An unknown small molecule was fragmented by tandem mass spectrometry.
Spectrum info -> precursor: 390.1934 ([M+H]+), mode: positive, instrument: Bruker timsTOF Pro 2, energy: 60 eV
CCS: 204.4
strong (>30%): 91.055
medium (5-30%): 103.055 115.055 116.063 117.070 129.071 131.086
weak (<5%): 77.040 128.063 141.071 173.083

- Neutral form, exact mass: 389.1852
- What's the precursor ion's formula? C22H24N5O2+
- Annotate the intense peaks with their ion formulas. 131.086 C10H11+, 116.063 C9H8+, 91.055 C7H7+
- Ion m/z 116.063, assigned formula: C9H8+
- Which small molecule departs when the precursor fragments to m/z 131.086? C12H13N5O2
- Class-specific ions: 91.055 = benzyl/tropylium
- Which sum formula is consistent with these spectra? C22H23N5O2
- Compute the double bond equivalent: 14
- Substructures: amide, benzene ring
- Suggested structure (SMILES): O=C(Cn1cnc(NC(=O)C2(Cc3ccccc3)CC2)n1)NCc1ccccc1
